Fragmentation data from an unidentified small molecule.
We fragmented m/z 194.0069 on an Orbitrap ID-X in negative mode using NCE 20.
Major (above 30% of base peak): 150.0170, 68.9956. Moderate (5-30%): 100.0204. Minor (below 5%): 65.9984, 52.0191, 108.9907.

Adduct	[M-H]-
Neutral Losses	CO2 (carbon dioxide) to 150.0170
Formula	C6H4F3NO3
Groups	carboxylic acid; trifluoromethyl
Smiles	Cc1noc(C(F)(F)F)c1C(=O)O
